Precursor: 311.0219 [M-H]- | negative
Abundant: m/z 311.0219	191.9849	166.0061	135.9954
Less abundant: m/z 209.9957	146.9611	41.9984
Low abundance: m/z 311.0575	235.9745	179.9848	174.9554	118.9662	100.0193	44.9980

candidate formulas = C12H13ClF3O2P (-0.6 ppm), C16H9ClN2O3 (-3.2 ppm), C9H5F5N4O3 (+3.2 ppm), C8H16Cl2F2N2O2S (+4.5 ppm), C9H13F5O2S2 (+4.7 ppm); 44 CHNOPSFCl formulas within 5 ppm
formula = C16H9ClN2O3
precursor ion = C16H8ClN2O3-
fragments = 41.9984 CNO-
diagnostic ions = 41.9984 = cyanate
smiles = c1(Cl)ccc2oc3c(=O)n(-c4ccccc4)c(=O)[nH]c3c2c1
instrument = Orbitrap ID-X, MSn scans merged into one pseudo-MS2
collision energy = NCE 20/30/40/60 merged
